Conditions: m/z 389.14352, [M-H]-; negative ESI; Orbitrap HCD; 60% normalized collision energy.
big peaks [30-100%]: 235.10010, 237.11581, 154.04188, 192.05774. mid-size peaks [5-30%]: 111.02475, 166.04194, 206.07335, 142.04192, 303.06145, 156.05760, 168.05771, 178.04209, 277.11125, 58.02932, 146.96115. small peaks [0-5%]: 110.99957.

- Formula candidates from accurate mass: C19H20F2N4O3 (+1.2 ppm), C15H25F3O8 (+1.7 ppm), C14H24ClFN8S (-2.4 ppm), C15H27N4O4PS (+4.4 ppm); 60 CHNOPSFCl formulas within 5 ppm
- Proposed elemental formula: C19H20F2N4O3
- Composition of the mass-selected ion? C19H19F2N4O3-
- Fragment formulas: 237.11581 C11H14FN4O-, 235.10010 C11H12FN4O-, 154.04188 C6H5FN3O-
- Neutral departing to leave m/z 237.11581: C8H5FO2
- RDBE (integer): 11
- Molecular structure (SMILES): Cc1nc(N2CC3CN(C(=O)COc4ccccc4F)CC3C2)[nH]c(=O)c1F
